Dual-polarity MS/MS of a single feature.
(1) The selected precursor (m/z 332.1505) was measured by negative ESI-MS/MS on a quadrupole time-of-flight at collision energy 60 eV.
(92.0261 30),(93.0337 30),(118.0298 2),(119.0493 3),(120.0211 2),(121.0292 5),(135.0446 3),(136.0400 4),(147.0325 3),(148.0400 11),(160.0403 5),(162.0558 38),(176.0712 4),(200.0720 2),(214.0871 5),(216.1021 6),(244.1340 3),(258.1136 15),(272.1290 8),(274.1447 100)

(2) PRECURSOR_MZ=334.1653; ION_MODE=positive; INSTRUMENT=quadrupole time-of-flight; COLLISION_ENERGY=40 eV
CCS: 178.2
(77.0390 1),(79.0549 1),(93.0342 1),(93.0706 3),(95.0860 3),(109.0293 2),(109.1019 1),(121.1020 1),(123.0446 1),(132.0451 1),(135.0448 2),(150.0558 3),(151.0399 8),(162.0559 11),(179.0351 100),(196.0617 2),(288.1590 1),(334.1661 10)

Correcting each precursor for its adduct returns 333.1578 from 332.1505 as [M-H]-, 333.1580 from 334.1653 as [M+H]+.
formula: C18H23NO5
fragments: from the [M+H]+ precursor, 179.0351 C9H7O4+, 162.0559 C9H8NO2+, 151.0399 C8H7O3+
smiles: CC1N(C(=O)c2cccc(OCC(=O)O)c2)CCC12CCOCC2
name: 2-(3-{1-methyl-8-oxa-2-azaspiro[4.5]decane-2-carbonyl}phenoxy)acetic acid
